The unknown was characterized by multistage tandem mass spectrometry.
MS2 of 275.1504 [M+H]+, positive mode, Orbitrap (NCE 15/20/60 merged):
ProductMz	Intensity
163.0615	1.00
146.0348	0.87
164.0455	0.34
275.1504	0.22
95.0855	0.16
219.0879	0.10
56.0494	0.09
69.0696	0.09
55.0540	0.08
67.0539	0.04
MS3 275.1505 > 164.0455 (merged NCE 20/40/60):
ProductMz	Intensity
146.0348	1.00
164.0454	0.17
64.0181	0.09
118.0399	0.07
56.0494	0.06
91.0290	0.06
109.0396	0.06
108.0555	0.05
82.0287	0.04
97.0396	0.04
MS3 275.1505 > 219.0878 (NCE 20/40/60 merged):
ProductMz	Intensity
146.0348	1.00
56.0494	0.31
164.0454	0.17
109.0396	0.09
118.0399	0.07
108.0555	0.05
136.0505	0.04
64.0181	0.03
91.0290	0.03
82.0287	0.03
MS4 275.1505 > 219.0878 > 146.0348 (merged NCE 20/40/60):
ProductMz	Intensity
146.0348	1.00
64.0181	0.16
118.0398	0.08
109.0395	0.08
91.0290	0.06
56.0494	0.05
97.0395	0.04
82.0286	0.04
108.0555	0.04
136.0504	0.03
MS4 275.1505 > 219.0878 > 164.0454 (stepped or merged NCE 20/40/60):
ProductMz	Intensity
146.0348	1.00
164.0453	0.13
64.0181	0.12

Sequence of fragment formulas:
C14H19N4O2+ -(C4H8)-> C10H11N4O2+ -(C3H7NO)-> C7H4N3O+
C14H19N4O2+ -(C4H8)-> C10H11N4O2+ -(C3H5N)-> C7H6N3O2+
1. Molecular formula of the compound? C14H18N4O2
2. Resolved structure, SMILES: CC1(C)CC(NC(=O)c2cnn3cccnc23)CCO1
